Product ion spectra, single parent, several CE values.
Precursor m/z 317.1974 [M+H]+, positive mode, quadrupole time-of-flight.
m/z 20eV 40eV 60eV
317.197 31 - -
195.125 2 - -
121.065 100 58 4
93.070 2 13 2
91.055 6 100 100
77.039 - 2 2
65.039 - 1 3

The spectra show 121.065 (C8H9O+) as the strongest signal at low energy, with 91.055 (C7H7+) taking its place at high energy.
1. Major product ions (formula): 121.065 C8H9O+; 93.070 C7H9+; 91.055 C7H7+
2. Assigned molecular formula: C17H24N4O2
3. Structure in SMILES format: COc1ccccc1CN1CCCC(c2nc(N(C)C)no2)C1
